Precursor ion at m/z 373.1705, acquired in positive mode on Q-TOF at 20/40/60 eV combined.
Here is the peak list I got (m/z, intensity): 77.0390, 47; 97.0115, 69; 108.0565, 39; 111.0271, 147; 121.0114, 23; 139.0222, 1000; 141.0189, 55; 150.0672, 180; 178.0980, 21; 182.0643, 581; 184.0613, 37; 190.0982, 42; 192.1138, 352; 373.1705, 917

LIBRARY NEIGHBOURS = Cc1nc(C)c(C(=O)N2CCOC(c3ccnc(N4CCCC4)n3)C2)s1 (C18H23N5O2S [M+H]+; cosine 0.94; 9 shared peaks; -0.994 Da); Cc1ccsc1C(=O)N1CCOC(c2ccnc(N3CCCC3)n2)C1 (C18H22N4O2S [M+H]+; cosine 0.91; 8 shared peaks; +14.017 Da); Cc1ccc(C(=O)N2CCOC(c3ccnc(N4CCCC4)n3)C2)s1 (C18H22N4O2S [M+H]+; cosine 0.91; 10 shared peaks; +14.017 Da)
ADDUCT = [M+H]+
FORMULA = C19H24N4O2S
SMILES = CCc1ccsc1C(=O)N1CCOC(c2ccnc(N3CCCC3)n2)C1
